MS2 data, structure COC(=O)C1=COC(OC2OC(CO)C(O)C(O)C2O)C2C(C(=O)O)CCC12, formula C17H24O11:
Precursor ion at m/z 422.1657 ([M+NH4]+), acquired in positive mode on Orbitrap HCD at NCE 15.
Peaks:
data:
  211.0604: 24
  225.0762: 122
  243.0867: 999
  260.1284: 33
